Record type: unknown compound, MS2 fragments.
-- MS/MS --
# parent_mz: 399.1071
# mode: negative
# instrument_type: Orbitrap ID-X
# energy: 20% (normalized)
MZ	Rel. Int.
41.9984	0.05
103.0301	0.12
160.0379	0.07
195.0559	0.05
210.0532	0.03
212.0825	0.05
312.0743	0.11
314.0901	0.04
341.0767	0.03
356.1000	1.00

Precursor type [M-H]-; M(neutral) = 399.1071 + 1.0073 = 400.1144 Da.
Mass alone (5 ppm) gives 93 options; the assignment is C20H15F3N4O2, error -0.8 ppm, RDBE 14.
What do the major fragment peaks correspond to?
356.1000 C19H13F3N3O-, loss of isocyanic acid (CHNO)
312.0743 C17H9F3N3-, loss of C3H5NO2
212.0825 C12H10N3O-, loss of C8H4F3NO
195.0559 C12H7N2O-, loss of C8H7F3N2O
160.0379 C7H5F3N-, loss of C13H9N3O2
103.0301 C6H3N2-, loss of C14H11F3N2O2
41.9984 CNO-, loss of C19H14F3N3O; cyanate
Annotation: CC(=O)C1=C(C)N(c2cccc(C(F)(F)F)c2)C(=O)NC1c1ccc(C#N)nc1, C20H15F3N4O2
